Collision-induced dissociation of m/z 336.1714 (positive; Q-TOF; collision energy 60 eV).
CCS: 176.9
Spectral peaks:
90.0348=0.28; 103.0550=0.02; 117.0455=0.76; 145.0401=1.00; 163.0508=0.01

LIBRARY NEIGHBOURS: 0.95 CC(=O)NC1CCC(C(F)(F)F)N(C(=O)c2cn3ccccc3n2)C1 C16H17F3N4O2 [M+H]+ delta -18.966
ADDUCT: [M+H]+
FORMULA: C20H21N3O2
PRECURSOR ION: C20H22N3O2+
RDBE: 12
SMILES: CC1(C)COC(c2ccccc2)CN1C(=O)c1cn2ccccc2n1
